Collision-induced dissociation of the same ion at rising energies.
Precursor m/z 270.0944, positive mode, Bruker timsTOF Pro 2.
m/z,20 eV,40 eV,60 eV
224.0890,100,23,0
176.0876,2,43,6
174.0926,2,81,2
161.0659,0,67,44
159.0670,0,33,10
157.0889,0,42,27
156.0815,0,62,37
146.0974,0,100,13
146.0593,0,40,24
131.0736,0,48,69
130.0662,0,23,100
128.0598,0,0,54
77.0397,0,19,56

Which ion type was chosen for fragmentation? [M+H]+
Main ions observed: 224.0890 C12H12F2NO+; 159.0670 C10H9NO+; 157.0889 C11H11N+; 146.0593 C9H8NO+
Based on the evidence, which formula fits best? C13H13F2NO3
Best-matching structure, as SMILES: CC1(C(=O)Nc2cccc(CC(=O)O)c2)CC1(F)F
